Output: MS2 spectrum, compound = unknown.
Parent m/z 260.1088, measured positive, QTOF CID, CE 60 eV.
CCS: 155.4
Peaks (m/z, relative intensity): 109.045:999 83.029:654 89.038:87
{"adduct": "[M+H-H2O]+", "neutral_mass": "277.1114", "formula": "C15H16FNO3", "smiles": "O=C(O)C1CC1C(=O)N(Cc1cccc(F)c1)C1CC1"}
